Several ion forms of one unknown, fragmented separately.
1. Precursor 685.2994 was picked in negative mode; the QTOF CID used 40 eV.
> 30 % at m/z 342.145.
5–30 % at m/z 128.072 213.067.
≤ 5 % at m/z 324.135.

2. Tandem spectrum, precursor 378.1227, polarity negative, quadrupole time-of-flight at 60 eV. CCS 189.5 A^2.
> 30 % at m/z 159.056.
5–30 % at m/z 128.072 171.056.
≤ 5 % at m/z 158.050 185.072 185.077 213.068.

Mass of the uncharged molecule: 343.1533 from 685.2994 as [2M-H]-; 343.1533 from 378.1227 as [M+Cl]-.
formula	C18H21N3O4
fragments	from the [M+Cl]- precursor, 185.072 C11H9N2O-; 171.056 C10H7N2O-; 159.056 C9H7N2O-; 128.072 C6H10NO2-
smiles	O=C(CCCc1nc2ccccc2c(=O)[nH]1)NC1(C(=O)O)CCCC1
name	1-[4-(4-oxo-3,4-dihydroquinazolin-2-yl)butanamido]cyclopentane-1-carboxylic acid
